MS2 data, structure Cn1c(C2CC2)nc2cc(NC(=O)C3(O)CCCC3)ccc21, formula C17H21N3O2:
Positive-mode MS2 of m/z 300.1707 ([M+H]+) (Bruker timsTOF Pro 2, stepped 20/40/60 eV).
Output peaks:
[95.050,4](C6H7O+) [147.079,4] [157.075,5](C10H9N2+) [171.090,4]
[172.089,14](C10H10N3+) [173.060,6] [174.068,5](C9H8N3O+) [187.111,9]
[188.119,11](C11H14N3+) [210.103,6](C13H12N3+) [214.098,30](C12H12N3O+) [254.166,50](C16H20N3+)
[282.161,22](C17H20N3O+) [300.171,100](C17H22N3O2+)
